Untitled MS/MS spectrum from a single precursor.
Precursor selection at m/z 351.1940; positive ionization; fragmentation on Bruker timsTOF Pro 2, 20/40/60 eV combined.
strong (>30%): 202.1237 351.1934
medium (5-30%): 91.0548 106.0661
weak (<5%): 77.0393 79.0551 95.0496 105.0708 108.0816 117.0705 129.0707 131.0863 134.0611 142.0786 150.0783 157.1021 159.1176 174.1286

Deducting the [M+H]+ adduct from the precursor gives 351.1940 - 1.0073 = 350.1867 Da.
Elemental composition C19H22N6O (+3.5 ppm, RDBE 12), picked from 40 formulas within 10 ppm.
Can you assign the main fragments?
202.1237 C13H16NO+, loss of C6H7N5
174.1286 C12H16N+, loss of C7H7N5O
134.0611 C8H8NO+, loss of C11H15N5
106.0661 C7H8N+, loss of C12H15N5O
91.0548 C7H7+, loss of C12H16N6O; benzyl/tropylium
79.0551 C6H7+, loss of C13H16N6O
It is N-{3-[({1-methyl-1H-pyrazolo[3,4-d]pyrimidin-4-yl}amino)methyl]phenyl}cyclopentanecarboxamide, C19H22N6O; SMILES string Cn1ncc2c(NCc3cccc(NC(=O)C4CCCC4)c3)ncnc21.
